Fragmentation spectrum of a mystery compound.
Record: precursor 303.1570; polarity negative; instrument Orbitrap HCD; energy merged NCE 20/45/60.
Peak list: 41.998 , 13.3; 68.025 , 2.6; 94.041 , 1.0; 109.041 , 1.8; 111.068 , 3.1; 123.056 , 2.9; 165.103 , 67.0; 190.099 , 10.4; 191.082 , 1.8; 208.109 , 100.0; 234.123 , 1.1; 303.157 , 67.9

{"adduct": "[M-H]-", "fragments": "208.109 C10H14N3O2-; 165.103 C9H13N2O-; 41.998 CNO-", "formula": "C14H20N6O2", "groups": "amide, pyrimidine", "smiles": "Cc1nc(C(C)(C)C)[nH]c(=O)c1C(=O)NC(C)c1ncn[nH]1"}
